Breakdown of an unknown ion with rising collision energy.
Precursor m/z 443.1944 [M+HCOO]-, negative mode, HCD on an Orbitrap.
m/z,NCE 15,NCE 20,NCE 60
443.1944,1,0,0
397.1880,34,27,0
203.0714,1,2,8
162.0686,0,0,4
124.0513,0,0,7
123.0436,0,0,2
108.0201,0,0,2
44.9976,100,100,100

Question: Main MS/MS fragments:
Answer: 397.1880 C21H25N4O4-
Question: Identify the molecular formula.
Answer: C21H26N4O4
Question: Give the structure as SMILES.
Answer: CC(=O)Nc1cnn(C2CCN(C(=O)COc3cccc4c3OC(C)(C)C4)C2)c1
